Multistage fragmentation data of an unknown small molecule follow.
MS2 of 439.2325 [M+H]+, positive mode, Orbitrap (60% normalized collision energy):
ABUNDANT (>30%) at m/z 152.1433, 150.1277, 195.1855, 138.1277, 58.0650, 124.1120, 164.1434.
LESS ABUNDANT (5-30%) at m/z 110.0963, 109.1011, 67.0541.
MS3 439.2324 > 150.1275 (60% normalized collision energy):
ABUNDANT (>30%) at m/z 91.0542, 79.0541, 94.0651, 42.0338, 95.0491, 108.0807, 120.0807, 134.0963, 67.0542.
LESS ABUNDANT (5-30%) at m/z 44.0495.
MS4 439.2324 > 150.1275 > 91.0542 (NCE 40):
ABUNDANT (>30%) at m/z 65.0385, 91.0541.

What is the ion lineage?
C22H30F3N4O2+ -(C12H14F3N3O2)-> C10H16N+ -(C3H9N)-> C7H7+
Q: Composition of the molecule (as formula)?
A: C22H29F3N4O2
Q: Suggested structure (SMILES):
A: N1(C)CCC2(CCCN(C(C)C(=O)N3CC(=O)Nc4cc(C(F)(F)F)ccc43)C2)CC1
